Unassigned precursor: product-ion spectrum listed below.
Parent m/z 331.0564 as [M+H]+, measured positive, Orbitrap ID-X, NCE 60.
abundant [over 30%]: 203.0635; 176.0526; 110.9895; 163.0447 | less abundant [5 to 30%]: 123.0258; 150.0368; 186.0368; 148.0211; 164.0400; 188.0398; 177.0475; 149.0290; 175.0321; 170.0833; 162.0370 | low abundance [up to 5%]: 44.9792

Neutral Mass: 330.0497
Fragments: 203.0635 C11H11N2S+, 186.0368 C11H8NS+, 176.0526 C10H10NS+, 164.0400 C8H8N2S+, 150.0368 C8H8NS+, 148.0211 C8H6NS+, 123.0258 C7H7S+, 110.9895 C5H3OS+
Formula: C16H14N2O2S2
Rdbe: 11
Groups: ester, aniline nitrogen, benzene ring, thiophene, thiazole
Smiles: Cc1cccc2sc(N3CC(OC(=O)c4ccsc4)C3)nc12
